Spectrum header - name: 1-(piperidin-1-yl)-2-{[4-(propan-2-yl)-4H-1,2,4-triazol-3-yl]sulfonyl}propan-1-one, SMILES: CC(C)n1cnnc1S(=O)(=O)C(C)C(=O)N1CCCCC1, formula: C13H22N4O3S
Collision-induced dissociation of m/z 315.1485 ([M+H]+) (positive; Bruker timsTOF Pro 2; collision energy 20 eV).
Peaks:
Ion m/z:
84.081,86.097,112.088,112.113,140.108,156.104,188.013,204.070,230.060,232.056,273.102,275.099,315.149
I:
0.02,0.41,0.04,0.03,0.03,0.03,0.24,0.27,0.62,0.04,1.00,0.06,0.40
label:
C5H10N+,C5H12N+,C5H10N3+,C7H14N+,C8H14NO+,-,-,C8H14NO3S+,C8H12N3O3S+,-,C10H17N4O3S+,-,C13H23N4O3S+
CCS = 169.2
